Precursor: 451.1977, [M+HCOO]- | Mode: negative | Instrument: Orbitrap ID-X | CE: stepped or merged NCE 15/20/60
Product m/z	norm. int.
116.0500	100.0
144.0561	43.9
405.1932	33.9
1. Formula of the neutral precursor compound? C23H26N4O3
2. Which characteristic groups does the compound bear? ester, ketone, benzene ring
3. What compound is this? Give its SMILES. CCOC(=O)C1=C(C)NC2=C(C(=O)CC(C)(C)C2)C1c1cn(-c2ccccc2)nn1
